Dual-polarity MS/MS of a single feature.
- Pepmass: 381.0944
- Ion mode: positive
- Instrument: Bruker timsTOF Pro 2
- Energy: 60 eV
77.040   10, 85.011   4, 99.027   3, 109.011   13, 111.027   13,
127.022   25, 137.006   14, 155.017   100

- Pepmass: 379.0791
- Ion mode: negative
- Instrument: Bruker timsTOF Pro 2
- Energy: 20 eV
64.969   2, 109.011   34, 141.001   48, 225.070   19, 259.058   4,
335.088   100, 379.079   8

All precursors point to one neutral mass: 380.0871 from 381.0944 as [M+H]+; 380.0864 from 379.0791 as [M-H]-.
- Empirical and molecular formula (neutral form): C17H20N2O4S2
- Which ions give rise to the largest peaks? from the [M-H]- precursor, 335.088 C16H19N2O2S2-; 259.058 C10H15N2O2S2-; 225.070 C10H13N2O2S-; 141.001 C6H5O2S-; 109.011 C6H5S-
- Structural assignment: c1cccc(S(=O)(=O)N2CCN(Cc3cc(C(=O)O)sc3C)CC2)c1
